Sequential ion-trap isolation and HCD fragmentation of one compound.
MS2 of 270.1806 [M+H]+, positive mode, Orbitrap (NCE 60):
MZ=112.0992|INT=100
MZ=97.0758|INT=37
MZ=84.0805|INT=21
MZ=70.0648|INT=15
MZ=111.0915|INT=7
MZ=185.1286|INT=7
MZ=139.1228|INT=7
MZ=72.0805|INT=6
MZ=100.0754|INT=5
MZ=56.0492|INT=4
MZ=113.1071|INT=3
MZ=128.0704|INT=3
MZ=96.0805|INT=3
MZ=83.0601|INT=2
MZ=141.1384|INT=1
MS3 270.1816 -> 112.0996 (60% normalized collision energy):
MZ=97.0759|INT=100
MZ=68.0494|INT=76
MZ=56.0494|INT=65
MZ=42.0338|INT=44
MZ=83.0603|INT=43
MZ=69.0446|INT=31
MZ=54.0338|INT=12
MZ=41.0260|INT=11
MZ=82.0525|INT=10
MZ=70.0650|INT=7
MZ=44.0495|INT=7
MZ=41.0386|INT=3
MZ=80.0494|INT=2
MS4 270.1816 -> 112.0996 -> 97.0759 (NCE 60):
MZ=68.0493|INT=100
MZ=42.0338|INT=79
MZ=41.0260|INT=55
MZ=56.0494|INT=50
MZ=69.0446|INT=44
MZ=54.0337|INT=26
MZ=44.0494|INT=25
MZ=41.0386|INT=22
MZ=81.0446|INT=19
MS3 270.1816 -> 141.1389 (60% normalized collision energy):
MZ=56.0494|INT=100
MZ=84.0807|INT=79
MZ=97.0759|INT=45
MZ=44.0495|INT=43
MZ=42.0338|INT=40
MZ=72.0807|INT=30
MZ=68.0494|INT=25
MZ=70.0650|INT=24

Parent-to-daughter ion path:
C13H24N3O3+ -(C7H12NO3)-> C6H12N2+ -(CH3)-> C5H9N2+
C13H24N3O3+ -(C5H7NO3)-> C8H17N2+
{"formula": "C13H23N3O3", "smiles": "CC(C(=O)O)N1CCN(C(C)C(=O)NC2CC2)CC1"}
